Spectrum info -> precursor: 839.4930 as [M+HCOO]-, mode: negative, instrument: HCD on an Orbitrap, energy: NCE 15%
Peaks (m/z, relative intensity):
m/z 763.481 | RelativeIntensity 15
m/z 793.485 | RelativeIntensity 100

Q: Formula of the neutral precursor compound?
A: C43H66N6O8
Q: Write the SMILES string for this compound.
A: CCN(CC)CCCCC(NC(=O)C(CC(C)C)NC(=O)C(C)NC(=O)C(Cc1ccccc1)NC(=O)c1ccc(C(C)(C)C)cc1)C(=O)NC(CO)C(=O)OC
